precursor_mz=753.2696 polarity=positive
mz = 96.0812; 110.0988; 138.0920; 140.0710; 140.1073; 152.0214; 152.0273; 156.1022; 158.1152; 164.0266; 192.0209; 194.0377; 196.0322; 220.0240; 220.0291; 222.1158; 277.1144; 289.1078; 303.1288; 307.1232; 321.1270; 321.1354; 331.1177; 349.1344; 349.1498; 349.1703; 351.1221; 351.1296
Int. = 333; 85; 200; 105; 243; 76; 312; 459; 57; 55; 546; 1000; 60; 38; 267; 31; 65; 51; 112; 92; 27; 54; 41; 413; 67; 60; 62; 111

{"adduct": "[2M+H]+", "neutral_mass": "376.1302", "formula": "C18H21ClN4O3", "rdbe": "10", "groups": "carboxylic acid, amide, benzene ring, piperidine, aryl chloride", "smiles": "Cc1c(C(=O)N2CCCC(CCC(=O)O)C2)nnn1-c1ccccc1Cl", "name": "3-{1-[1-(2-chlorophenyl)-5-methyl-1H-1,2,3-triazole-4-carbonyl]piperidin-3-yl}propanoic acid", "instrument": "Bruker timsTOF Pro 2", "collision_energy": "60 eV", "ccs": "255.2"}
